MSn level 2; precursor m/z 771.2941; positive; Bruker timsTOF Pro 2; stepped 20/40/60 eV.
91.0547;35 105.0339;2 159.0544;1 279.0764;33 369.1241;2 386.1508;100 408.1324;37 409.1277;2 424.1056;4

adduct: [2M+H]+
formula: C23H19N3O3
fragments: 386.1508 C23H20N3O3+, 279.0764 C16H11N2O3+, 91.0547 C7H7+
diagnostic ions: 105.0339 = benzoyl; 91.0547 = benzyl/tropylium
smiles: O=C(NCc1ccccc1)c1cccc(OCc2nnc(-c3ccccc3)o2)c1
